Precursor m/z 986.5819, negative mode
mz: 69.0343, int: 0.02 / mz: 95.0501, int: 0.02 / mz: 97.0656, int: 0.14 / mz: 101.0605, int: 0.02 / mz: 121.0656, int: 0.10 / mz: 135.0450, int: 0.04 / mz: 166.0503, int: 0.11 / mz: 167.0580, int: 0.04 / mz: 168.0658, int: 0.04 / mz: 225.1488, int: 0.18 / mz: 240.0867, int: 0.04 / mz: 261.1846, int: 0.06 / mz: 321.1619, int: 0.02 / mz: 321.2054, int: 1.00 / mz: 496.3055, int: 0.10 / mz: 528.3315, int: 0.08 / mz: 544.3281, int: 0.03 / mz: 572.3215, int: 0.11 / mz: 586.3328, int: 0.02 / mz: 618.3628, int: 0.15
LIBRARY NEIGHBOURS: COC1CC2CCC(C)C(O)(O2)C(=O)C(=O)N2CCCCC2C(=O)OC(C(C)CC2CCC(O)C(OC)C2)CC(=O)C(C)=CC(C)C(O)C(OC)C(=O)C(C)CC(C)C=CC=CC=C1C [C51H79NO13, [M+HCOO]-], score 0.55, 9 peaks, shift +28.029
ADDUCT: [M+HCOO]-
FORMULA: C53H83NO13
PRECURSOR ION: C54H84NO15-
FRAGMENTS: 618.3628 C34H52NO9-; 572.3215 C32H46NO8-; 321.2054 C19H29O4-; 225.1488 C13H21O3-; 97.0656 C6H9O-
SMILES: CCOC(=O)C1CCCCN1C(=O)C(=O)C1(O)OC(CC(OC)C(C)=CC=CC=CC(C)CC(C)C(=O)C(OC)C(O)C(C)=CC(C)C(=O)C=CC(C)CC2CCC(O)C(OC)C2)CCC1C
NAME: Seco Rapamycin ethyl ester
INSTRUMENT: Orbitrap ID-X, MSn scans merged into one pseudo-MS2
COLLISION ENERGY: stepped or merged NCE 15/20/40/60
